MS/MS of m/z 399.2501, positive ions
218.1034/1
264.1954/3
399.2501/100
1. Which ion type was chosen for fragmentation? [M+H]+
2. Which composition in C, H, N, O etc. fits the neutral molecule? C21H30N6O2
3. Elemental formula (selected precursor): C21H31N6O2+
4. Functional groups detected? amide; piperidine; imidazole; pyrimidine
5. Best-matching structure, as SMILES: Nc1ncnc2c1ncn2CC1CCC(C(=O)N2CCCC3(CCCCC3)C2)O1
6. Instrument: Orbitrap ID-X
7. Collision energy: 20% (normalized)
